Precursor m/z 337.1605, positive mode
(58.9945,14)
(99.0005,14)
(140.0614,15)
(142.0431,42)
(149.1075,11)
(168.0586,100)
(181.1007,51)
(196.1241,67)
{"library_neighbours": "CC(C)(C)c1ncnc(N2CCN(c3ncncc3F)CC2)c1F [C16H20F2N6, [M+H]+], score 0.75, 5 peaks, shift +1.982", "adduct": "[M+H]+", "candidate_formulas": "C15H21FN6S (-0.1 ppm), C9H21ClN10O2 (-1.6 ppm), C16H29ClO3S (+1.9 ppm), C17H22ClFN4 (+4.5 ppm); 24 CHNOPSFCl formulas within 5 ppm", "formula": "C15H21FN6S", "precursor_ion": "C15H22FN6S+", "fragments": "196.1241 C10H15FN3+; 168.0586 C7H10N3S+; 142.0431 C5H8N3S+", "smiles": "Cc1nnc(N2CCN(c3ncnc(C(C)(C)C)c3F)CC2)s1", "name": "4-Tert-butyl-5-fluoro-6-(4-(5-methyl-1,3,4-thiadiazol-2-yl)piperazin-1-yl)pyrimidine", "instrument": "Orbitrap ID-X", "collision_energy": "NCE 60"}
